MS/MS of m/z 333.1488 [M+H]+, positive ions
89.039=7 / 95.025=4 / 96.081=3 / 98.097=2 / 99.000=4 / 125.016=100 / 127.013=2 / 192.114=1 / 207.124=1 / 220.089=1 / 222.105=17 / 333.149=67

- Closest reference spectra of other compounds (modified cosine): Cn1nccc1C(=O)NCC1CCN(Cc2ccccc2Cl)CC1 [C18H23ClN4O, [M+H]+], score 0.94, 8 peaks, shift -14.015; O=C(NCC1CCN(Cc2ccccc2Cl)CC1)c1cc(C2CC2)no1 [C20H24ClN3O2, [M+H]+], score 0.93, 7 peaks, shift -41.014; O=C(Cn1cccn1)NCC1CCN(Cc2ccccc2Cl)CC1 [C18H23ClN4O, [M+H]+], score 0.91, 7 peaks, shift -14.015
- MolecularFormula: C17H21ClN4O
- MS2 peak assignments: 222.105 C13H17ClN+, 125.016 C7H6Cl+, 89.039 C7H5+
- What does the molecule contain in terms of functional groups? amide; tertiary amine; benzene ring; piperidine; pyrazole; aryl chloride
- Canonical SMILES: O=C(NCC1CCN(Cc2ccccc2Cl)CC1)c1cc[nH]n1
- MS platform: Bruker timsTOF Pro 2
- Collision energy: 20/40/60 eV combined
- CCS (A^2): 176.3
